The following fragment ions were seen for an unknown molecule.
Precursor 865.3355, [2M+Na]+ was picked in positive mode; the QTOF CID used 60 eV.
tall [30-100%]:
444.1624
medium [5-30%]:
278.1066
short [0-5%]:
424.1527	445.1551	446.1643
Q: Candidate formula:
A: C20H22F3N5O2
Q: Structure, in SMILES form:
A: CCN(CCC#N)C(=O)CN1CCC(c2nc(-c3ccccc3)no2)(C(F)(F)F)C1
